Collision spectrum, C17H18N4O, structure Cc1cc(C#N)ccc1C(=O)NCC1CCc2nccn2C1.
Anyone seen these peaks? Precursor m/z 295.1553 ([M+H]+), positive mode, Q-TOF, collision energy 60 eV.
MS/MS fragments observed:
144.0458[273] = C9H6NO+,
135.0923[62] = C8H11N2+,
133.0769[49] = C8H9N2+,
121.0767[276] = C7H9N2+,
119.0609[156] = C7H7N2+,
116.0500[999] = C8H6N+,
107.0609[50] = C6H7N2+,
106.0534[48] = C6H6N2+,
95.0609[41] = C5H7N2+,
89.0392[427] = C7H5+,
82.0529[54] = C4H6N2+,
81.0454[100] = C4H5N2+
Collision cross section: 177.6
